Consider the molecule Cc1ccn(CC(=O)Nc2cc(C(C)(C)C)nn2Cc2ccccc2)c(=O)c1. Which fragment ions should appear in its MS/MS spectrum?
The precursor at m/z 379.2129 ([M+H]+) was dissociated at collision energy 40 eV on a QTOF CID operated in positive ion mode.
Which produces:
mz <- c(91.055, 94.066, 122.061, 150.056, 174.103, 212.108, 230.166)
intensity <- c(100, 17, 45, 50, 14, 2, 50)
annotation <- c("C7H7+", "C6H8N+", "C7H8NO+", "C8H8NO2+", "C10H12N3+", NA, "C14H20N3+")
